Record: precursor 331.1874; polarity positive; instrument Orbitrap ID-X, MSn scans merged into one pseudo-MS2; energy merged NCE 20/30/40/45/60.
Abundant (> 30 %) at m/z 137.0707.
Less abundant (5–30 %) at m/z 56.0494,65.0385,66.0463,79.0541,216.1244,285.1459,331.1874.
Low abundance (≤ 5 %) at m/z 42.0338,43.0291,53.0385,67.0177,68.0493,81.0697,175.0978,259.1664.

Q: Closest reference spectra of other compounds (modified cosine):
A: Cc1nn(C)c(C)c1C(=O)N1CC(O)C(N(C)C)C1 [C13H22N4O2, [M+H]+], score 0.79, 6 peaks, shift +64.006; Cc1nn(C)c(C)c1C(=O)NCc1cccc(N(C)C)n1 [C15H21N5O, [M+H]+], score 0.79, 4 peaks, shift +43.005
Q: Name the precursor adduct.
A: [M+H]+
Q: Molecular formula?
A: C16H22N6O2
Q: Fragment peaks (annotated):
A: 285.1459 C14H17N6O+; 216.1244 C11H14N5+; 175.0978 C9H11N4+; 137.0707 C7H9N2O+; 67.0177 C4H3O+; 56.0494 C3H6N+; 53.0385 C4H5+
Q: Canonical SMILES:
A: CC(=O)Nc1cnn(C2CCN(C(=O)c3c(C)nn(C)c3C)C2)c1
Q: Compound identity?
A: N-{1-[1-(1,3,5-trimethyl-1H-pyrazole-4-carbonyl)pyrrolidin-3-yl]-1H-pyrazol-4-yl}acetamide
